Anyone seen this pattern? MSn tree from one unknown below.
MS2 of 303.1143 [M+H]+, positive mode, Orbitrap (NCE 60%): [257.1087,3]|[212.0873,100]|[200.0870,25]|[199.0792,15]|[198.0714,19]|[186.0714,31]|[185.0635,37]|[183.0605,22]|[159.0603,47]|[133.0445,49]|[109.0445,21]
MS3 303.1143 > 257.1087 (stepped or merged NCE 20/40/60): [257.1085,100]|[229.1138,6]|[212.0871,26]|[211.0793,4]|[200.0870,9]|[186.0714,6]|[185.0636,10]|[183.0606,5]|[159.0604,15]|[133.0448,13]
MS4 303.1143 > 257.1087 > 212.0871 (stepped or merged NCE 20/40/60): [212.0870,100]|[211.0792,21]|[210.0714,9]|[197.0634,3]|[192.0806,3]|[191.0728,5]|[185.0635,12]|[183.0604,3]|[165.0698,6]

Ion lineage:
C16H16FN2O3+ -(CH2O2)-> C15H14FN2O+ -(CH3NO)-> C14H11FN+
- Candidate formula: C16H15FN2O3
- Structure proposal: O=C(NCCCc1cccc(F)c1)c1ccnc(C(=O)O)c1
